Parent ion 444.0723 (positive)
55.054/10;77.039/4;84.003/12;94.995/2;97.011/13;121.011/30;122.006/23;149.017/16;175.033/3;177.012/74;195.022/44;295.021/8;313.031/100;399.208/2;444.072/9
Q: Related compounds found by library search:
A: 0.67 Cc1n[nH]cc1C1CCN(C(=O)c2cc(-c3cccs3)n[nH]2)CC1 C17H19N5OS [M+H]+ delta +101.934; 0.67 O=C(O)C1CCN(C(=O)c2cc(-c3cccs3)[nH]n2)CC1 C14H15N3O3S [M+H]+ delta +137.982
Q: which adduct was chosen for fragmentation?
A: [M+H]+
Q: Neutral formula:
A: C17H21N3O5S3
Q: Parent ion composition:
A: C17H22N3O5S3+
Q: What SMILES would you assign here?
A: CN(C(=O)c1cc(-c2cccs2)n(C2CCS(=O)(=O)C2)n1)C1CCS(=O)(=O)C1
Q: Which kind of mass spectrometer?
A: Orbitrap ID-X, MSn scans merged into one pseudo-MS2
Q: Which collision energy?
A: stepped or merged NCE 20/30/40/60
